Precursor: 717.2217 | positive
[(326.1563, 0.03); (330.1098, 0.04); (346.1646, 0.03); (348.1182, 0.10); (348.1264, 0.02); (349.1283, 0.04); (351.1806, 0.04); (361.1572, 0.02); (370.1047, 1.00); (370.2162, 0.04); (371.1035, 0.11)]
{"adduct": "[2M+Na]+", "formula": "C16H17F4NO3", "precursor_ion": "C32H34F8N2NaO6+", "instrument": "Bruker timsTOF Pro 2", "collision_energy": "40 eV"}
